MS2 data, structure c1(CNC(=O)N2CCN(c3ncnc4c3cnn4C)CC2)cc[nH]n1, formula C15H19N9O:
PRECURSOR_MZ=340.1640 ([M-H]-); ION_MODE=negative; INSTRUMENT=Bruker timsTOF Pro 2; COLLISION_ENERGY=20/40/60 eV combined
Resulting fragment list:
pic 121.0509 intensité 0.05 <C5H5N4->
pic 122.0352 intensité 0.16 <C5H4N3O->
pic 148.0621 intensité 0.23 <C6H6N5->
pic 217.1208 intensité 1.00 <C10H13N6->
pic 340.1644 intensité 0.05 <C15H18N9O->
